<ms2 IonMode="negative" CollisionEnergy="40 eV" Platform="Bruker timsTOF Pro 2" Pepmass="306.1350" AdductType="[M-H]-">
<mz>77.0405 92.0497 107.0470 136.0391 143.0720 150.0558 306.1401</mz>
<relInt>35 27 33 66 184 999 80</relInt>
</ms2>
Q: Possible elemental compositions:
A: C16H21NO5 (+1.0 ppm), C13H22FNO6 (-2.7 ppm), C17H22FNOS (+5.4 ppm), C15H22N3O2P (-8.7 ppm); 25 CHNOPSFCl formulas within 10 ppm
Q: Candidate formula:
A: C16H21NO5
Q: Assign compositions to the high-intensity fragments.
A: 150.0558 C8H8NO2-; 143.0720 C7H11O3-; 136.0391 C7H6NO2-; 77.0405 C6H5-
Q: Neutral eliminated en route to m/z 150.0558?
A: C8H12O3
Q: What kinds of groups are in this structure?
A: carboxylic acid; amide; methoxy; benzene ring
Q: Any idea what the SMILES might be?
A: COc1ccccc1C(=O)NCC(C(=O)O)C1CCOCC1
